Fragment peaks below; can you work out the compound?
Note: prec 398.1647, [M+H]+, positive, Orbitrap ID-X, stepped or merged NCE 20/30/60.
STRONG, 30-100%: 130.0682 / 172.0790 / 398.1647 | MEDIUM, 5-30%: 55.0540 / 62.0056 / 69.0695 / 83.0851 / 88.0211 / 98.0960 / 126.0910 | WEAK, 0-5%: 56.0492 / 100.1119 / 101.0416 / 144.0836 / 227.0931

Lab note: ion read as [M+H]+, so M = 398.1647 - 1.0073 = 397.1574 Da.
Candidates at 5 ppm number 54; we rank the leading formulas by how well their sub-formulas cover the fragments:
C20H23N5O2S +0.4 ppm, 100%
C16H28FNO7S +0.9 ppm, 100%
C12H27N7O4S2 +2.1 ppm, 100%
C17H24FN5O3S -2.4 ppm, 100%
Fragments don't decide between C20H23N5O2S and C12H27N7O4S2 here. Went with C20H23N5O2S (+0.4 ppm, RDBE 12).
Major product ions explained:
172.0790 C8H14NOS+, loss of C12H10N4O
130.0682 C6H12NS+, loss of C14H12N4O2
126.0910 C7H12NO+, loss of C13H12N4OS
98.0960 C6H12N+, loss of C14H12N4O2S
69.0695 C5H9+, loss of C15H15N5O2S
Portions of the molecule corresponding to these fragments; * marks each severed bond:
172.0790 *SCC(=O)N1CCC(C)CC1
126.0910 *C(=O)N1CCC(C)CC1
98.0960 *N1CCC(C)CC1
Formula C20H23N5O2S - structure c1(-c2nnc3ccc(SCC(=O)N4CCC(C)CC4)nn23)ccc(OC)cc1.
